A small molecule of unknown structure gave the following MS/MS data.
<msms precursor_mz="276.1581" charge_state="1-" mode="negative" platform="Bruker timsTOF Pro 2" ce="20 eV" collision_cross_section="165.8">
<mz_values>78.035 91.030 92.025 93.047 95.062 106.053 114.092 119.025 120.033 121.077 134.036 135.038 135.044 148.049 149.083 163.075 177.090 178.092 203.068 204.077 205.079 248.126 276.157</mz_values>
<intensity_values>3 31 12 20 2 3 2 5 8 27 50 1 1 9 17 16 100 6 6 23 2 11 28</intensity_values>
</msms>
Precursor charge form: [M-H]-. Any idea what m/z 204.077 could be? C8H8N6O-. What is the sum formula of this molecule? C12H19N7O. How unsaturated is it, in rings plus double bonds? 7. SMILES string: n12nnnc1ccc(N(CC)CC(=O)NC(C)(C)C)n2.
